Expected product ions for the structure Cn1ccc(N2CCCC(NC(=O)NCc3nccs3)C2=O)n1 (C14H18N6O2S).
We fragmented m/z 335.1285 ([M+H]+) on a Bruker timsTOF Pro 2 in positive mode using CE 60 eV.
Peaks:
strong (>30%): 98.0064 [C4H4NS+]
medium (5-30%): 108.0562 [C5H6N3+] 110.0719 [C5H8N3+] 150.1035 [C8H12N3+]
weak (<5%): 86.0061 [C3H4NS+] 98.0717 [C4H8N3+] 112.0270 112.0635 125.0178 [C5H5N2S+] 148.0872 [C8H10N3+]
